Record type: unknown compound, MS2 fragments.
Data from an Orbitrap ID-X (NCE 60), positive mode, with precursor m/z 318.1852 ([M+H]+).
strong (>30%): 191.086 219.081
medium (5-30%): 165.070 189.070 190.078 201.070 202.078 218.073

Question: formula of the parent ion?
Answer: C22H24NO+
Question: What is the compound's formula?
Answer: C22H23NO
Question: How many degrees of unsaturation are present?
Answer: 12
Question: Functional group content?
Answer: ketone, secondary amine, benzene ring
Question: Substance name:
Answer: (E/Z)-BCI
Question: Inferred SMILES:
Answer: O=C1C(=Cc2ccccc2)C(NC2CCCCC2)c2ccccc21
